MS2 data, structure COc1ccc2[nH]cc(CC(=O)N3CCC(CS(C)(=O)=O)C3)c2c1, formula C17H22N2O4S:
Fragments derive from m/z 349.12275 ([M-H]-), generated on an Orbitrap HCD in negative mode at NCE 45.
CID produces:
m/z: 144.04567 78.98598 334.09967 63.96241 255.11415 333.09183 241.09851 254.10622
norm. int.: 100 45 29 13 8 4 3 3
